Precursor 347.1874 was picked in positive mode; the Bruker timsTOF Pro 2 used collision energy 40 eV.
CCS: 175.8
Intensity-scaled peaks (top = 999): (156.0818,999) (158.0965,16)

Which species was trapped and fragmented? [M+H]+
Formula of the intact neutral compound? C21H22N4O
Propose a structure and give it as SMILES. Cc1ccc2cc(CNC3CCN(C(=O)c4cccnc4)C3)ccc2n1
Best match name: N-[(2-methylquinolin-6-yl)methyl]-1-(pyridine-3-carbonyl)pyrrolidin-3-amine
